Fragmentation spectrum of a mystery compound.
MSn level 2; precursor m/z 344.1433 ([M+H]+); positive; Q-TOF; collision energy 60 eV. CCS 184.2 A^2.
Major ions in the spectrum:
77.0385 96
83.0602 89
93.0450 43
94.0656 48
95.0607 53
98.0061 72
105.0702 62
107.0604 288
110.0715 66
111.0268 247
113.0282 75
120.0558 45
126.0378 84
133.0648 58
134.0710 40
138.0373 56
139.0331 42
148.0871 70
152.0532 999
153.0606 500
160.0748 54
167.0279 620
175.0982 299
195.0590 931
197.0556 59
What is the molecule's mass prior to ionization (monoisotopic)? 343.1354. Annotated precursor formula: C18H22N3O2S+. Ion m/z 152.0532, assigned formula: C8H10NS+. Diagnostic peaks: 77.0385 = phenyl. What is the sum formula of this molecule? C18H21N3O2S. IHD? 10. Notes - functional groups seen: alcohol, urea, benzene ring, thiazole. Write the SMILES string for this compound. Cc1nc2c(s1)C(NC(=O)NC1c3ccccc3CC1O)CCC2. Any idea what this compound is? 1-[(1R,2S)-2-hydroxy-2,3-dihydro-1H-inden-1-yl]-3-(2-methyl-4,5,6,7-tetrahydro-1,3-benzothiazol-7-yl)urea.
